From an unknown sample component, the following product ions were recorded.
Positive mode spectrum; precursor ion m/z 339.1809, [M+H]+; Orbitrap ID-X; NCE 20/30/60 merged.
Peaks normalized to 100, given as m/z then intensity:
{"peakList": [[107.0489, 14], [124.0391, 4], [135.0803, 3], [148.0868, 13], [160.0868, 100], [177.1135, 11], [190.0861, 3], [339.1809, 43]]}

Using [M+H]+, the arithmetic 339.1809 - 1.0073 gives 338.1736 Da for M.
20 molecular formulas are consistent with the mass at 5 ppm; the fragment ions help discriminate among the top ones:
C14H23ClN8 +0.6 ppm, 100%
C19H22N4O2 -1.9 ppm, 100%
C12H19FN10O +2.6 ppm, 96%
C12H22N10S -4.0 ppm, 86%
C13H28Cl2N6 -4.8 ppm, 16%
On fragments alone C19H22N4O2 and C14H23ClN8 are a draw. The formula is C19H22N4O2 (-1.9 ppm, RDBE 11).
Product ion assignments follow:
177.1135 C9H13N4+, loss of C10H10O2
160.0868 C9H10N3+, loss of C10H13NO2
148.0868 C8H10N3+, loss of C11H13NO2
135.0803 C9H11O+, loss of C10H12N4O
107.0489 C7H7O+, loss of C12H16N4O; hydroxybenzyl
Which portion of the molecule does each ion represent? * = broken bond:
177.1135 *NCCc1nc2cccnc2n1C
160.0868 *CCc1nc2cccnc2n1C
148.0868 *Cc1nc2cccnc2n1C
135.0803 *Cc1ccc(OCC)cc1
Assigned: 2-(4-ETHOXYPHENYL)-N-(2-{3-METHYL-3H-IMIDAZO[4,5-B]PYRIDIN-2-YL}ETHYL)ACETAMIDE / C19H22N4O2 / CCOc1ccc(CC(=O)NCCc2nc3cccnc3n2C)cc1
